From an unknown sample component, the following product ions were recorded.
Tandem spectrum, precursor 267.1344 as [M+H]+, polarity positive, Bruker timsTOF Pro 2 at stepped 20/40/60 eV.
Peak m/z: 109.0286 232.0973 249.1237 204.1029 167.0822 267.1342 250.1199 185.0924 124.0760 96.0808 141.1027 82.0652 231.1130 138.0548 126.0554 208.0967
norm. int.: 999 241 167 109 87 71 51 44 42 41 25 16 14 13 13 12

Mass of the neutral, [M+H]+ basis: 267.1344 - 1.0073 = 266.1271 Da
Considering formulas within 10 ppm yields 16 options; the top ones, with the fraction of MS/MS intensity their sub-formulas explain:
C13H18N2O4 +1.8 ppm, 84%
C11H20F2N2OS +2.6 ppm, 31%
C7H19N6O3P +5.6 ppm, 24%
A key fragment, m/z 109.0286, matches C6H5O2+ derived from C13H18N2O4 and has no counterpart in C11H20F2N2OS.
Looks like C13H18N2O4 is the answer: fragments fit, +1.8 ppm, RDBE 6.
Interpreting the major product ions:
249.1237 C13H17N2O3+, loss of water (H2O)
232.0973 C13H14NO3+, loss of H5NO
204.1029 C12H14NO2+, loss of CH5NO2
167.0822 C8H11N2O2+, loss of C5H8O2
109.0286 C6H5O2+, loss of C7H14N2O2
The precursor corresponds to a C13H18N2O4 species with structure Cc1ccc(C(=O)N2CCCC(O)(CC(N)=O)C2)o1.
